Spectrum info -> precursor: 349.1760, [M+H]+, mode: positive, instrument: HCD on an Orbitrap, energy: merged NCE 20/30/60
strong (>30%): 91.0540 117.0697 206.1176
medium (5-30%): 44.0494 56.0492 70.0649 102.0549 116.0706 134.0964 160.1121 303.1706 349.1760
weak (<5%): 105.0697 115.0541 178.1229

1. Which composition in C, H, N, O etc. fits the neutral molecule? C18H24N2O5
2. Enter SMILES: CC(NC(CCc1ccccc1)C(=O)O)C(=O)N1CCCC1C(=O)O
3. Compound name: Enalaprilat
